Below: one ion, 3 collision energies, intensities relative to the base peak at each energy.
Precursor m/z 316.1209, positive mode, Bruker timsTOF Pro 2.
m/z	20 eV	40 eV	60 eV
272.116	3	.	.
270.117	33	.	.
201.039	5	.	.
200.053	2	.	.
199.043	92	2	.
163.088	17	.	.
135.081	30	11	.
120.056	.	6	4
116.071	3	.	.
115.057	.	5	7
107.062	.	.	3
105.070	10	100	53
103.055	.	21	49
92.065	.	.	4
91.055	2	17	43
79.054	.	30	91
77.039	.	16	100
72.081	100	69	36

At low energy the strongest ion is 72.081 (C4H10N+), but at high energy 77.039 (C6H5+) outgrows it.
adduct: [M+H]+
fragments: 270.117 C13H20NO3S+; 199.043 C9H11O3S+; 135.081 C9H11O+; 105.070 C8H9+; 103.055 C8H7+; 91.055 C7H7+; 77.039 C6H5+; 72.081 C4H10N+
formula: C14H21NO5S
smiles: CCN(C(C)C(=O)O)S(=O)(=O)c1cc(C)c(OC)c(C)c1
